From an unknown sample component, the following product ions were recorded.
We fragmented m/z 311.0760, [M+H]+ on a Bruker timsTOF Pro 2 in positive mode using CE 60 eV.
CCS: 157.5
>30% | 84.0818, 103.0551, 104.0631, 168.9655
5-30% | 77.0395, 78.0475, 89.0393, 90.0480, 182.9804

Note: [M+H]+ assumed; M = 311.0760 - 1.0073 = 310.0687 Da.
Elemental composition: C14H19BrN2O, +2.1 ppm, RDBE 6.
Product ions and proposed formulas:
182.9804 C8H8Br+, loss of C6H12N2O
168.9655 C7H6Br+, loss of C7H14N2O
104.0631 C8H8+, loss of C6H12BrN2O
103.0551 C8H7+, loss of C6H13BrN2O
90.0480 C7H6+, loss of C7H14BrN2O
89.0393 C7H5+, loss of C7H15BrN2O
84.0818 C5H10N+, loss of C9H10BrNO; tetrahydropyridinium (piperidine type)
78.0475 C6H6+, loss of C8H14BrN2O
77.0395 C6H5+, loss of C8H15BrN2O; phenyl
For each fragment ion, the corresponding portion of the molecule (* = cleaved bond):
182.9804 *CCc1ccccc1Br
168.9655 *Cc1ccccc1Br
104.0631 *CCc1ccccc1*
103.0551 *CCc1ccccc1*
It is 1-(3-aminopiperidin-1-yl)-3-(2-bromophenyl)propan-1-one, C14H19BrN2O; SMILES string NC1CCCN(C(=O)CCc2ccccc2Br)C1.
